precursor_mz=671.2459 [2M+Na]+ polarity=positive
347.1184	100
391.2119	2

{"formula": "C16H18F2N2O3", "precursor_ion": "C32H36F4N4NaO6+", "instrument": "Bruker timsTOF Pro 2", "collision_energy": "20/40/60 eV combined", "ccs": "261.6"}
